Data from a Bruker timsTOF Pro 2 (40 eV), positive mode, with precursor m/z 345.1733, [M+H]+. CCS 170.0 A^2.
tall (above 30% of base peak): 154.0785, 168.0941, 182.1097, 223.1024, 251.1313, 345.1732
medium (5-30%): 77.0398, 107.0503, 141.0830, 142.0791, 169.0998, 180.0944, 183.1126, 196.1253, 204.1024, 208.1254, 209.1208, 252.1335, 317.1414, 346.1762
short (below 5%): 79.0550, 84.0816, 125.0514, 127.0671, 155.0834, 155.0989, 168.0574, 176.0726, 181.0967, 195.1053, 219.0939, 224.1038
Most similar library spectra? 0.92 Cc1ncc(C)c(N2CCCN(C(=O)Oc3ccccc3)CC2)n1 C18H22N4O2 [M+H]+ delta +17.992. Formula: C18H21FN4O2. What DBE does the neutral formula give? 10. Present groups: carbamate; benzene ring; pyrimidine; aryl fluoride. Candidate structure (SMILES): Cc1nc(C)c(F)c(N2CCCN(C(=O)Oc3ccccc3)CC2)n1.
